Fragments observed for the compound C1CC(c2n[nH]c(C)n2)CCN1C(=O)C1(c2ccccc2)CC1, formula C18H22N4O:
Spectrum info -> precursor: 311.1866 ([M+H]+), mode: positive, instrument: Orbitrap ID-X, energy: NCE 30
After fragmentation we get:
+++ > 30 % | 117.0695 [C9H9+]
++ 5–30 % | 97.0643 [C6H9O+]	145.0645 [C10H9O+]	167.1289 [C8H15N4+]	215.1292 [C12H15N4+]	283.1921 [C17H23N4+]	311.1868 [C18H23N4O+]
+ ≤ 5 % | 105.0693 [C8H9+]	136.1117 [C9H14N+]	165.1134 [C8H13N4+]	168.1384
